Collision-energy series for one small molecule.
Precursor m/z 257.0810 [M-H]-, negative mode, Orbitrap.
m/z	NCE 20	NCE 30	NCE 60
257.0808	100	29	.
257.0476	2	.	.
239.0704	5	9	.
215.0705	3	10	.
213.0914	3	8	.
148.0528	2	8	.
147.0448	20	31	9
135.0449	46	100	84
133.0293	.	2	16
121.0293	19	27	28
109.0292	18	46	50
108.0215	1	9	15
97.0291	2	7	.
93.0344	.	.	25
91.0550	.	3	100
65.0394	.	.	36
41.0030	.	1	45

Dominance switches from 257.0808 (C15H13O4-) to 91.0550 (C7H7-) across the collision energy range.
FRAGMENTS	215.0705 C13H11O3-; 147.0448 C9H7O2-; 135.0449 C8H7O2-; 133.0293 C8H5O2-; 121.0293 C7H5O2-; 109.0292 C6H5O2-; 108.0215 C6H4O2-; 93.0344 C6H5O-
FORMULA	C15H14O4
SMILES	Oc1ccc(C2COc3cc(O)ccc3C2)c(O)c1
NAME	Demethylvestitol, (R)-
